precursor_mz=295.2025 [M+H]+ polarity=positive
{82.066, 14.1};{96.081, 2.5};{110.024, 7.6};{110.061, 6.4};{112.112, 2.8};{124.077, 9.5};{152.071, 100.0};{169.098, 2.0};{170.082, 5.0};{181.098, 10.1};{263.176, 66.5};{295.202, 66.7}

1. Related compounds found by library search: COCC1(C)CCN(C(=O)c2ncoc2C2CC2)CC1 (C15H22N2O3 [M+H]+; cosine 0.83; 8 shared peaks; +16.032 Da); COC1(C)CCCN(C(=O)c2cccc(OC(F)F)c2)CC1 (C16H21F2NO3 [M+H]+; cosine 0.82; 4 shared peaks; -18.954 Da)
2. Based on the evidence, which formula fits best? C16H26N2O3
3. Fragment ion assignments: 263.176 C15H23N2O2+, 181.098 C9H13N2O2+, 152.071 C8H10NO2+, 124.077 C7H10NO+, 110.061 C6H8NO+, 110.024 C5H4NO2+, 82.066 C5H8N+
4. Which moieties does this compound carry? amide; methoxy; piperidine
5. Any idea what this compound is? 4-methoxy-3,3-dimethyl-1-[5-methyl-2-(propan-2-yl)-1,3-oxazole-4-carbonyl]piperidine
6. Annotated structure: COC1CCN(C(=O)c2nc(C(C)C)oc2C)CC1(C)C
7. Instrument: Bruker timsTOF Pro 2
8. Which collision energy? 20/40/60 eV combined
9. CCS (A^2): 172.4
